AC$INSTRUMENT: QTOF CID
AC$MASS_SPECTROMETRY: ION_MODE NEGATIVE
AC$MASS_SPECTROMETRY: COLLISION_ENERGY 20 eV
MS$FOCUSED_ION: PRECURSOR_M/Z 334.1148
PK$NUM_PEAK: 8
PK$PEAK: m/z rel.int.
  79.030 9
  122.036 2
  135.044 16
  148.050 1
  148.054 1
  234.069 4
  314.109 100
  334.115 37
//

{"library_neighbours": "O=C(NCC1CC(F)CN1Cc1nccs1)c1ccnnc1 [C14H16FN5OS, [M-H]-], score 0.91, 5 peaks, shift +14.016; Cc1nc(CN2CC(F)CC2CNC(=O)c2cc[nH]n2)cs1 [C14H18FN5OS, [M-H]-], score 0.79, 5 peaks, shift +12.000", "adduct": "[M-H]-", "formula": "C15H18FN5OS", "fragments": "314.109 C15H16N5OS-, 135.044 C6H5N3O-, 79.030 C4H3N2-", "name": "N-{[(2S,4S)-4-fluoro-1-[(2-methyl-1,3-thiazol-4-yl)methyl]pyrrolidin-2-yl]methyl}pyridazine-4-carboxamide", "smiles": "C1C(F)CN(Cc2csc(C)n2)C1CNC(=O)c1ccnnc1"}
